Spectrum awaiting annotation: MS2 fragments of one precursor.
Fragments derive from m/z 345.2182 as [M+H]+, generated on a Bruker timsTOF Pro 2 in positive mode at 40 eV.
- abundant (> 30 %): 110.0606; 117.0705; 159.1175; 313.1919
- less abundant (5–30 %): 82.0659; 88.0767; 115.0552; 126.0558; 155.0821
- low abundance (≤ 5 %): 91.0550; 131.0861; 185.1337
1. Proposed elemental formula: C20H28N2O3
2. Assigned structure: COCCN1CC(C(=O)NCC2(C)CCCc3ccccc32)CC1=O
